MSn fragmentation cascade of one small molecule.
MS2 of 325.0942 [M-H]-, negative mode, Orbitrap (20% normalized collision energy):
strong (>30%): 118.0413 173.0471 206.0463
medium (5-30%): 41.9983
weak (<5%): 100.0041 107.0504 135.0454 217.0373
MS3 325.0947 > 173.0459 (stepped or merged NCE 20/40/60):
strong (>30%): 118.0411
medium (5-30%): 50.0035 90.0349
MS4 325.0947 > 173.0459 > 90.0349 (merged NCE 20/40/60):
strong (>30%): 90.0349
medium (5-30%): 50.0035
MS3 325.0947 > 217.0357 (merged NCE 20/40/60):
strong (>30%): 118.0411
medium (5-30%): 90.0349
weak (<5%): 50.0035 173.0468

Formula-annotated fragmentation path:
C16H13N4O4- -(C8H8O3)-> C8H5N4O-
C16H13N4O4- -(C7H8O)-> C9H5N4O3-
- So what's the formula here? C16H14N4O4
- Which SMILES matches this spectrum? O=C(NC(C(=O)O)n1nnc2ccccc21)OCc1ccccc1
